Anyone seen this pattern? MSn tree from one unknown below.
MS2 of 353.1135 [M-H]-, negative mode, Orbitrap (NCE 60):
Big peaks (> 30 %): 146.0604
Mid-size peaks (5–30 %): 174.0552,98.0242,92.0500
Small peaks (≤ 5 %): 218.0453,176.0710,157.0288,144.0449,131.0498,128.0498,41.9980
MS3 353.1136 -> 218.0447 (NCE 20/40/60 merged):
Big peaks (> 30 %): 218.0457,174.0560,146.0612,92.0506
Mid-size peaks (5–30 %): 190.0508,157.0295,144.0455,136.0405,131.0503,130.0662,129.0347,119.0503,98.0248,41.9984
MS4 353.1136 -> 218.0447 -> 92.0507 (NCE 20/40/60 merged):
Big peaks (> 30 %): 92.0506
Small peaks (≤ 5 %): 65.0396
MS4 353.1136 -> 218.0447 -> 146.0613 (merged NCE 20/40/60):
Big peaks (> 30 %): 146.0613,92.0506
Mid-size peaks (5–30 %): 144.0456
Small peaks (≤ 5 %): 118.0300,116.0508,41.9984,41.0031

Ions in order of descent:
C19H17N2O5- -(C8H9NO)-> C11H8NO4- -(C5H2O4)-> C6H6N-
C19H17N2O5- -(C8H9NO)-> C11H8NO4- -(C2O3)-> C9H8NO-
1. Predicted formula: C19H18N2O5
2. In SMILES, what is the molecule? COc1cccc(N2CC(C(=O)Nc3cccc(C(=O)O)c3)CC2=O)c1
